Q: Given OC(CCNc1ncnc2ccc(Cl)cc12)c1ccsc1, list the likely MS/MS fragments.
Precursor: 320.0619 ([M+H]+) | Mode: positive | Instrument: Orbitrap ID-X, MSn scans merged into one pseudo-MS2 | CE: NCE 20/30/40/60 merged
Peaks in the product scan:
+++, over 30%: [192.032 [C9H7ClN3+]]
++, 5 to 30%: [320.062 [C15H15ClN3OS+]; 165.021 [C8H6ClN2+]; 164.001; 163.006 [C8H4ClN2+]; 157.063 [C9H7N3+]; 138.011; 130.053 [C8H6N2+]; 123.026 [C7H7S+]; 103.042]
+, up to 5%: [302.052 [C15H13ClN3S+]; 139.006; 137.003; 129.010; 79.054]
